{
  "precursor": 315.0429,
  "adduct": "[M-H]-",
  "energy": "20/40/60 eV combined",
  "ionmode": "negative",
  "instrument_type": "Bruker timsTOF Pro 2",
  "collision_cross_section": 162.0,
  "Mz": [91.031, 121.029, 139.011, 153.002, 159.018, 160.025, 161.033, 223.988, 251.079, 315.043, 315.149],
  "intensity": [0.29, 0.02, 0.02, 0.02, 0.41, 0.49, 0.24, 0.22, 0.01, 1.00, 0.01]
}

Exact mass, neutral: 316.0493
Calculated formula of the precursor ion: C13H10F3N2O2S-
For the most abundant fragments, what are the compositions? 223.988 C6H3F3N2O2S-; 161.033 C6H4F3N2-; 159.018 C6H2F3N2-
What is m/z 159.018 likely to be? C6H2F3N2-
Precursor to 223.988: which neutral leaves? C7H7
Which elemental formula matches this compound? C13H11F3N2O2S
How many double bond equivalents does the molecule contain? 8
Structural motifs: aniline nitrogen; sulfonamide; benzene ring; pyridine; trifluoromethyl
Propose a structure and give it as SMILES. O=S(=O)(Cc1ccccc1)Nc1cccc(C(F)(F)F)n1
